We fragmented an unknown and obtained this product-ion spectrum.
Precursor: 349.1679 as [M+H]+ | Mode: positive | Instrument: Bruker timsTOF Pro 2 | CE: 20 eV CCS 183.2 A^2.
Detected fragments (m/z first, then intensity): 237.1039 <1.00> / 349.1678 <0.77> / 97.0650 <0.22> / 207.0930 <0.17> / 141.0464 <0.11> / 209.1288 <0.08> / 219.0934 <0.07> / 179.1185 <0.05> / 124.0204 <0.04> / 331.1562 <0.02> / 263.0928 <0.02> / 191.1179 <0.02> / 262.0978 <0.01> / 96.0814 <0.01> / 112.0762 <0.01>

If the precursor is [M+H]+, then M = 349.1679 - 1.0073 = 348.1606 Da.
Exam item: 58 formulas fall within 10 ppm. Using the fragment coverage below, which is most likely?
C10H21FN10OS +0.5 ppm, 99%
C18H25N2O3P +1.0 ppm, 100%
C17H21FN4O3 +2.5 ppm, 98%
C11H22FN8O2P +5.4 ppm, 100%
C20H20N4O2 +5.7 ppm, 98%
C17H21FN4O3 or C18H25N2O3P? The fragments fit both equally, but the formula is C17H21FN4O3 (+2.5 ppm, RDBE 9).
Main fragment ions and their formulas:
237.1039 C12H14FN2O2+, loss of C5H8N2O
219.0934 C12H12FN2O+, loss of C5H10N2O2
209.1288 C11H17N2O2+, loss of C6H5FN2O
207.0930 C11H12FN2O+, loss of C6H10N2O2
141.0464 C6H6FN2O+, loss of C11H16N2O2
124.0204 C6H3FNO+, loss of C11H19N3O2
97.0650 C6H9O+, loss of C11H13FN4O2
Cleaved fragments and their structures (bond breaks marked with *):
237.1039 *C(NC(=O)c1ccc(F)cn1)C1CCOCC1
209.1288 *C(c1nc(C(C)C)no1)C1CCOCC1
141.0464 *NC(=O)c1ccc(F)cn1
124.0204 *C(=O)c1ccc(F)cn1
The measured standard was 5-fluoro-N-[(oxan-4-yl)[3-(propan-2-yl)-1,2,4-oxadiazol-5-yl]methyl]pyridine-2-carboxamide (C17H21FN4O3), SMILES CC(C)c1noc(C(NC(=O)c2ccc(F)cn2)C2CCOCC2)n1.
